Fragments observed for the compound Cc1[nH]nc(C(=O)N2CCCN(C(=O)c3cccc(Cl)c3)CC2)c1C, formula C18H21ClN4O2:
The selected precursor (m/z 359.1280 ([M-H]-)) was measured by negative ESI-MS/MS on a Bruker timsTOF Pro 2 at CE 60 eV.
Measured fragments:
strong (>30%): 95.062 80.051
medium (5-30%): 164.082
weak (<5%): 93.045
CCS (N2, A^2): 184.9
